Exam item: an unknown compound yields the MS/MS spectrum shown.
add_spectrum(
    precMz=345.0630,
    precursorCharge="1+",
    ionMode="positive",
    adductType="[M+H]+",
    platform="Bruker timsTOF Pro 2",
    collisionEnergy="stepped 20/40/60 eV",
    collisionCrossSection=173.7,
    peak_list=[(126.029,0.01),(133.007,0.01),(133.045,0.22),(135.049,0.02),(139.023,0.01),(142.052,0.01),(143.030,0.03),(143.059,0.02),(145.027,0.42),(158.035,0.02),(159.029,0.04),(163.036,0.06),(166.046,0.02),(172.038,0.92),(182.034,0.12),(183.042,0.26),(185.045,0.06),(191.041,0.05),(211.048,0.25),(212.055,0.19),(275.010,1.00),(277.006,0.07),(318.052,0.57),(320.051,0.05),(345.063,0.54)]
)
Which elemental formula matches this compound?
C13H11F3N4O2S
Functional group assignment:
nitrile, sulfonamide, benzene ring, pyrazole, trifluoromethyl
SMILES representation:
CN(CC#N)S(=O)(=O)c1cnn(-c2cccc(C(F)(F)F)c2)c1
